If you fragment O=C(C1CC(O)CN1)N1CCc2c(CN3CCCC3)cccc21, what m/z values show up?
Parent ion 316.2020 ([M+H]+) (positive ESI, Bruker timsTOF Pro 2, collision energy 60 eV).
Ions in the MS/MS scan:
68.050 : 28 | 77.039 : 5 | 86.061 : 62 | 103.055 : 6 | 105.071 : 23
115.054 : 18 | 117.058 : 50 | 119.073 : 2 | 130.067 : 13 | 131.073 : 10
132.081 : 100 | 134.096 : 2
Ion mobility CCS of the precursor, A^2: 183.9
